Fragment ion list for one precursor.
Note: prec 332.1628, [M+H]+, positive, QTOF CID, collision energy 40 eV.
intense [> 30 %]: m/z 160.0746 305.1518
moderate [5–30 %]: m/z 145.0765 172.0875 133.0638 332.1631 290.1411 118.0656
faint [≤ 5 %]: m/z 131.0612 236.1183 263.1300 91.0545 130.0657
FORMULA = C18H17N7
SMILES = Cc1cc(CNc2cccc(-n3cnnc3)c2)ccc1-n1cncn1
